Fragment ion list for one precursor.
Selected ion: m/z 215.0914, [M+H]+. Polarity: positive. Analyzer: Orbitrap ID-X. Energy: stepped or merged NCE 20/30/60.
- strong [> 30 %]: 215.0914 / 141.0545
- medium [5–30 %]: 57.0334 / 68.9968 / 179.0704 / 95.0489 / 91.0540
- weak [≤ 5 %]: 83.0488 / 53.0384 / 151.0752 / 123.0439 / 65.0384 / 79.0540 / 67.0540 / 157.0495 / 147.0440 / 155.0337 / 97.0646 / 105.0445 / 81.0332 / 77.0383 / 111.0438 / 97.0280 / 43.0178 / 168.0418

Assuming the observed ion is [M+H]+, M is 215.0914 - 1.0073 = 214.0841 Da.
Within 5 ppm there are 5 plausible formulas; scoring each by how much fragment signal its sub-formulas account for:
C10H14O5 0.0 ppm, 90%
C6H10F4N4 -0.2 ppm, 9%
C8H16F2O2S +1.0 ppm, 44%
C11H18S2 -4.1 ppm, 15%
m/z 151.0752 fits C10H14O5 (as C9H11O2+) and rules out C8H16F2O2S.
Formula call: C10H14O5 | 0.0 ppm | RDBE 4
Annotated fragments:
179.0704 C10H11O3+, loss of two waters (H4O2)
151.0752 C9H11O2+, loss of CH4O3
141.0545 C7H9O3+, loss of C3H6O2 (methyl acetate or propionic acid)
123.0439 C7H7O2+, loss of C3H8O3
95.0489 C6H7O+, loss of C4H8O4
83.0488 C5H7O+, loss of C5H8O4
57.0334 C3H5O+, loss of C7H10O4
Structural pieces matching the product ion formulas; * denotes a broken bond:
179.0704 *Cc1c(OC)cc(=O)oc1C(*)CC
141.0545 *Cc1c(OC)cc(=O)oc1*
57.0334 *C(O)CC
These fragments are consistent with (-)-annularin C, C10H14O5 (CCC(O)c1oc(=O)cc(OC)c1CO).
Natural-product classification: Polyketides / Cyclic polyketides / 2-pyrone derivatives
Organism(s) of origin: Annulusmagnus triseptatus
